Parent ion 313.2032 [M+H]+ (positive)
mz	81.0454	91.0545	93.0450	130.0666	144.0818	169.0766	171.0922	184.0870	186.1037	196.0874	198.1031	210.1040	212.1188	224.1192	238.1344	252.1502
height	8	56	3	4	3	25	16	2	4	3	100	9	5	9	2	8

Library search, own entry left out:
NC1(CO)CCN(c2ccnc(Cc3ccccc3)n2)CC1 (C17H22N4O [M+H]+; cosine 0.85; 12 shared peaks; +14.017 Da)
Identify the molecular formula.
C18H24N4O
Structural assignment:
OCCNC1CCN(c2ccnc(Cc3ccccc3)n2)CC1
Putative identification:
2-{[1-(2-benzylpyrimidin-4-yl)piperidin-4-yl]amino}ethan-1-ol
Instrument:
Bruker timsTOF Pro 2
Collision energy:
60 eV
Collision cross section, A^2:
184.2
